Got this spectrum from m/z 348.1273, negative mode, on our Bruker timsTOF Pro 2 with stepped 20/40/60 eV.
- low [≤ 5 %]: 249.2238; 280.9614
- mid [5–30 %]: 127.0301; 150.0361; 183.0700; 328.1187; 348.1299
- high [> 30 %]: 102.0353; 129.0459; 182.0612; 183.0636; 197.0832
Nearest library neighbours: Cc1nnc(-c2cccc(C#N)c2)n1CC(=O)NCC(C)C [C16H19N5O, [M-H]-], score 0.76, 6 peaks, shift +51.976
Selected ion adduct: [M-H]-
Candidate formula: C19H16FN5O
Top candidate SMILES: Cc1nnc(-c2cccc(C#N)c2)n1CC(=O)NCc1ccccc1F
